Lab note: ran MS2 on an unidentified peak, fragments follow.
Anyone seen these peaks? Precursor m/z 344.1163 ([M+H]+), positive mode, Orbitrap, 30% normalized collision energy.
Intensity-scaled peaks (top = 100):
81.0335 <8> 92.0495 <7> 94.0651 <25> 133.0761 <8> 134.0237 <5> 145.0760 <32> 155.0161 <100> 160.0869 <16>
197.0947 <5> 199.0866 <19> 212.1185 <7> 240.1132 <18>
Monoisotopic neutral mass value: 343.1103. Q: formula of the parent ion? C16H18N5O2S+. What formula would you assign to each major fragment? 155.0161 C7H7O2S+; 94.0651 C6H8N+; 92.0495 C6H6N+; 81.0335 C5H5O+. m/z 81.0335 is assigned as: C5H5O+. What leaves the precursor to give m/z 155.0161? C9H11N5. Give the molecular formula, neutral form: C16H17N5O2S. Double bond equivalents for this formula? 11. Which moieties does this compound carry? amide; thioether; pyridine; furan. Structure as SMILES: CSCc1ccc(C(=O)Nc2nnn(Cc3ccncc3)c2C)o1.
